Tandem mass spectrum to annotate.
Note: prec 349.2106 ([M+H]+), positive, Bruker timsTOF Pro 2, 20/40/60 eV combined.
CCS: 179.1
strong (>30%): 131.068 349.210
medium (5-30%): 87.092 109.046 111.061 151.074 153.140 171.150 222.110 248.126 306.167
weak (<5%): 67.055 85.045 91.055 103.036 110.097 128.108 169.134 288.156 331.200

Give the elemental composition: C17H27F3N2O2. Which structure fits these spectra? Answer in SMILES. FC(F)(F)C1CCCCC1C(=O)N1CCN(C2CCCC2O)CC1.
